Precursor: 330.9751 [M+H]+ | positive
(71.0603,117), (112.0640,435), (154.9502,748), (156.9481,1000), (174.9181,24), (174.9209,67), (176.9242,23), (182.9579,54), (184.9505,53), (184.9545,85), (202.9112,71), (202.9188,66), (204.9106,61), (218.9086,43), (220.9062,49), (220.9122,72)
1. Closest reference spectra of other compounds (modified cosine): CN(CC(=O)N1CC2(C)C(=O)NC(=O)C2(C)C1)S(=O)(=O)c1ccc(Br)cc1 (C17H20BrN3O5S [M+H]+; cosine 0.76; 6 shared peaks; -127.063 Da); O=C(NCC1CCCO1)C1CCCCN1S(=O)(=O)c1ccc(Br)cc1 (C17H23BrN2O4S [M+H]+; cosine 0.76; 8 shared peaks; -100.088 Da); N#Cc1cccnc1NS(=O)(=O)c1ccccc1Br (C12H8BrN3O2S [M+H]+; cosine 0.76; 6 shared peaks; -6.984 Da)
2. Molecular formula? C11H11BrN2O3S
3. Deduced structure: CCc1noc(CS(=O)(=O)c2ccc(Br)cc2)n1
4. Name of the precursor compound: 5-[(4-bromobenzenesulfonyl)methyl]-3-ethyl-1,2,4-oxadiazole
5. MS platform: Bruker timsTOF Pro 2
6. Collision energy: 40 eV
7. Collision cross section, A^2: 164.1
